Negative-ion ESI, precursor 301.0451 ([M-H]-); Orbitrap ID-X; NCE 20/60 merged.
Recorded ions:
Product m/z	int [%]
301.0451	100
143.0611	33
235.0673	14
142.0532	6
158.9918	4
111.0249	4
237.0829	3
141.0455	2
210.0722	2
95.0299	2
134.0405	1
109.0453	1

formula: C15H11FN2O2S
smiles: O=S(=O)(Nc1cnc2ccccc2c1)c1ccc(F)cc1
name: 4-FLUORO-N-(QUINOLIN-3-YL)BENZENESULFONAMIDE
